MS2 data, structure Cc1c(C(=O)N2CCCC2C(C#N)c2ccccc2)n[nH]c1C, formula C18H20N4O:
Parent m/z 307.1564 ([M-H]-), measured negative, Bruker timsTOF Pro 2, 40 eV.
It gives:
mz,intensity,formula
95.062,77,C5H7N2-
116.050,100,C8H6N-
120.056,13,C6H6N3-
138.067,83,C6H8N3O-
142.065,29,C10H8N-
150.066,6,C7H8N3O-
156.081,3,C11H10N-
178.098,6,C9H12N3O-
185.108,12,C12H13N2-
190.102,5,
CCS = 175.3
